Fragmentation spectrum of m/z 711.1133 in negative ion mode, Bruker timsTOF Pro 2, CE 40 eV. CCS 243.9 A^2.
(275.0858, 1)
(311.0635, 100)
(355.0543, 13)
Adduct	[2M-H]-
Formula	C15H17ClN2O4S
Smiles	C1=CCN(C2CCN(S(=O)(=O)c3ccc(C(=O)O)c(Cl)c3)C2)C1
